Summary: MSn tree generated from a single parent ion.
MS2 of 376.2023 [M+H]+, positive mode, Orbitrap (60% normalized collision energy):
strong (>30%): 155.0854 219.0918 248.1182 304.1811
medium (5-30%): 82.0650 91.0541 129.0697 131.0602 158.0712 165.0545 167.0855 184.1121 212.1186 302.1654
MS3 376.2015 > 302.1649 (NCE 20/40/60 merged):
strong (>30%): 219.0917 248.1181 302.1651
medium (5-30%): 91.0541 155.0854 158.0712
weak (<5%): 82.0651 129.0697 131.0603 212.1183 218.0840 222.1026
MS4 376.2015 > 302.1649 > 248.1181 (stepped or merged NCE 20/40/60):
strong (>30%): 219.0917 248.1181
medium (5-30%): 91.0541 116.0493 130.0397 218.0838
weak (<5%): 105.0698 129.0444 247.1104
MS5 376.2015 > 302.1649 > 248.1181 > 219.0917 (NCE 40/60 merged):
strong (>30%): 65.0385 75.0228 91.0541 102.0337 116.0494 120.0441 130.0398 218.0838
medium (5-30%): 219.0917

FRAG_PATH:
C23H26N3O2+ -(C3H6O2)-> C20H20N3+ -(C4H6)-> C16H14N3+ -(CH3N)-> C15H11N2+
1. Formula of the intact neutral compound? C23H25N3O2
2. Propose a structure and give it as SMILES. CCOC(=O)c1nc(N2CCC(Cc3ccccc3)CC2)c2ccccc2n1
